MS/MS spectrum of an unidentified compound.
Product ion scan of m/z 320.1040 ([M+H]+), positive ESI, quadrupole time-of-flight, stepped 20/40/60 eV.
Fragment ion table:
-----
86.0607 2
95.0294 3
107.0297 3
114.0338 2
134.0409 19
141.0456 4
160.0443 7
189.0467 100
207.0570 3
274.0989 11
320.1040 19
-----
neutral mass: 319.0968
precursor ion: C15H15FN3O4+
fragments: 274.0989 C14H13FN3O2+, 189.0467 C10H6FN2O+, 160.0443 C9H5FN2+, 95.0294 C6H4F+
neutral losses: CH2O2 (formic acid (or H2O + CO)) to 274.0989
formula: C15H14FN3O4
rdbe: 10
groups: carboxylic acid; amide; benzene ring; morpholine; pyrazole; aryl fluoride
smiles: O=C(O)C1CN(C(=O)c2ccn(-c3ccccc3F)n2)CCO1
